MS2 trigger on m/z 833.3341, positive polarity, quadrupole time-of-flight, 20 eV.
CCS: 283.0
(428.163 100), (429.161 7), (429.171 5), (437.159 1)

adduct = [2M+Na]+
formula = C20H27N3O4S
